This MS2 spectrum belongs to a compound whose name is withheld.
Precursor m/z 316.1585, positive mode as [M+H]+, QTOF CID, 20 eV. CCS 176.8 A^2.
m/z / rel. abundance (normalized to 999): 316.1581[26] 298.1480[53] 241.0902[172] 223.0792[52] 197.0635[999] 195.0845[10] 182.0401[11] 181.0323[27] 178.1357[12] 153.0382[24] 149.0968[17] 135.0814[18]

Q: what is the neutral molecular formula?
C15H25NO4S
Identify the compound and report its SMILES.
CCOc1cc(C)c(C(C)C)cc1S(=O)(=O)NCC(C)O
